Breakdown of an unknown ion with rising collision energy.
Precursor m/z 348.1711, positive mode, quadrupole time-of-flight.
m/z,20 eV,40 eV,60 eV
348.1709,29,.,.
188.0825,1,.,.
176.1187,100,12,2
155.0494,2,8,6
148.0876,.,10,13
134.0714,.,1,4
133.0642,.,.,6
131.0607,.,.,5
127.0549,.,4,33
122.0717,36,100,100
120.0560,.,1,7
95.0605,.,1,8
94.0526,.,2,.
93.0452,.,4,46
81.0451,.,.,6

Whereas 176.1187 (C10H14N3+) is the most intense fragment under gentle conditions, 122.0717 (C6H8N3+) prevails under harsh ones.
{"adduct": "[M+H]+", "fragments": "176.1187 C10H14N3+; 148.0876 C8H10N3+; 127.0549 C10H7+; 122.0717 C6H8N3+; 93.0452 C5H5N2+", "formula": "C21H21N3O2", "smiles": "O=C(Nc1cccnc1N1CCC(O)CC1)c1ccc2ccccc2c1"}
